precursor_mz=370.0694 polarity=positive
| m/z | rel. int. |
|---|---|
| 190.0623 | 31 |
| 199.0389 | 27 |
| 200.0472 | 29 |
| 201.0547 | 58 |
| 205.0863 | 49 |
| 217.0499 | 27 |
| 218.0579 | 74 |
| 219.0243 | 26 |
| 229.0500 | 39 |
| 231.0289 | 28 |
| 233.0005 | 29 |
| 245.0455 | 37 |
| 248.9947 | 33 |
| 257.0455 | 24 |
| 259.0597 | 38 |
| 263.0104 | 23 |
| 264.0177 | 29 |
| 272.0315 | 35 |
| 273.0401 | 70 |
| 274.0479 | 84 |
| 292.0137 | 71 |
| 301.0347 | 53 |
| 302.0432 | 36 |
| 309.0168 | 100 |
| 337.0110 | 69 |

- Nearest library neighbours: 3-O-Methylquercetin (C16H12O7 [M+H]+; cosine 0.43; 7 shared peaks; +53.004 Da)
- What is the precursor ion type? [M+NH4]+
- Provide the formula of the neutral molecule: C16H13ClO7
- Fragment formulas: 337.0110 C15H10ClO7+; 309.0168 C14H10ClO6+; 292.0137 C14H9ClO5+; 273.0401 C14H9O6+; 201.0547 C12H9O3+
- So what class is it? Isocoumarins and derivatives
- How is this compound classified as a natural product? Shikimates and Phenylpropanoids; Coumarins
- Annotation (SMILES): COC1=C(Cl)C(C)(O)c2c(oc(=O)c3c(O)cc(OC)cc23)C1=O
- Putative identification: (1R)-2-chloro-1,7-dihydroxy-3,9-dimethoxy-1-methylbenzo[c]chromene-4,6-dione
- Organisms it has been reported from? Rhizopycnis vagum
- Which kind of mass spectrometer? Orbitrap ID-X
- CE: 60% (normalized)
